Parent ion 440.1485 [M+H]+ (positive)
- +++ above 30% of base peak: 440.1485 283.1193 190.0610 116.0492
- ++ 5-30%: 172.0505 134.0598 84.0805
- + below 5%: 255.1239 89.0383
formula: C22H22ClN5O3
rdbe: 14
smiles: COc1ccc(Cl)cc1NC(=O)C1CCCN(C(=O)c2cc(-c3ccccn3)n[nH]2)C1
name: N-(5-CHLORO-2-METHOXYPHENYL)-1-[5-(PYRIDIN-2-YL)-1H-PYRAZOLE-3-CARBONYL]PIPERIDINE-3-CARBOXAMIDE
instrument: Orbitrap ID-X
collision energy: stepped or merged NCE 20/30/60
